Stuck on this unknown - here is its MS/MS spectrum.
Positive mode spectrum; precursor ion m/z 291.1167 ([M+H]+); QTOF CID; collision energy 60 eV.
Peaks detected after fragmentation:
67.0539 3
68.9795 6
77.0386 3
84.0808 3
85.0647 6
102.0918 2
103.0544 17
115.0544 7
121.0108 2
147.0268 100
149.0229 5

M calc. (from [M+H]+): 291.1167 - 1.0073 = 290.1094 Da
My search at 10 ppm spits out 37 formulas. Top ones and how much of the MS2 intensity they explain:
C9H17F3N2O5 +1.6 ppm, 72%
C15H18N2O2S +1.8 ppm, 95%
C10H13F3N6O -3.0 ppm, 25%
C8H15FN8OS +7.1 ppm, 30%
C15H18N2O2S is favoured by the fragmentation data (+1.8 ppm; RDBE 8).
Main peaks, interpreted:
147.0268 C9H7S+, loss of C6H12N2O2
85.0647 C5H9O+, loss of C10H10N2OS
Matched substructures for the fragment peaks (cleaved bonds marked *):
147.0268 *Cc1csc2ccccc12
85.0647 *CC1CCCO1
Match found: C15H18N2O2S / O=C(NCc1csc2ccccc12)NCC1CCCO1
